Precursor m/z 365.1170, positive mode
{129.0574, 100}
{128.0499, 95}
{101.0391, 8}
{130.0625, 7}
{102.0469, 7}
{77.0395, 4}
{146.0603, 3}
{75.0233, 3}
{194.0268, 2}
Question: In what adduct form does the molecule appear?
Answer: [M+H]+
Question: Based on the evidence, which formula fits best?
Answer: C17H20N2O5S
Question: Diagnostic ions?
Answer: 77.0395 = phenyl
Question: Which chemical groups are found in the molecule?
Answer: carboxylic acid; sulfonamide; benzene ring; pyridine
Question: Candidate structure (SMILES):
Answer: O=C(O)C(CNS(=O)(=O)c1ccc2ncccc2c1)CC1CCOC1
Question: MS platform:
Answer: Bruker timsTOF Pro 2
Question: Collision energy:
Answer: 60 eV
Question: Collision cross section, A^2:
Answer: 180.8
